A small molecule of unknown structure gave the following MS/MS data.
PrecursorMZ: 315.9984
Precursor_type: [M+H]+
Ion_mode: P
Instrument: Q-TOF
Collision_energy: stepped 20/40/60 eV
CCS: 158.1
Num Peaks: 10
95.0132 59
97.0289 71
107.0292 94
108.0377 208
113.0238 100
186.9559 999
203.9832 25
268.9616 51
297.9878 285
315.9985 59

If [M+H]+ is correct, the neutral compound is 315.9984 - 1.0073 = 314.9911 Da.
The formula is C12H11BrFNO3 (+1.6 ppm, RDBE 7).
Top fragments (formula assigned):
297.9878 C12H10BrFNO2+, loss of water (H2O)
186.9559 C7H5BrF+, loss of C5H7NO3
113.0238 C5H5O3+, loss of C7H7BrFN
108.0377 C7H5F+, loss of C5H7BrNO3
107.0292 C7H4F+, loss of C5H8BrNO3
97.0289 C5H5O2+, loss of C7H7BrFNO
95.0132 C5H3O2+, loss of C7H9BrFNO
Fragmentation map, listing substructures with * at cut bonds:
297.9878 *C(=O)C1(C(=O)NCc2cc(F)ccc2Br)CC1
186.9559 *Cc1cc(F)ccc1Br
113.0238 *C(=O)C1(C(=O)O)CC1
108.0377 *Cc1cc(F)ccc1*
Record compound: 1-{[(2-bromo-5-fluorophenyl)methyl]carbamoyl}cyclopropane-1-carboxylic acid [C12H11BrFNO3] O=C(O)C1(C(=O)NCc2cc(F)ccc2Br)CC1
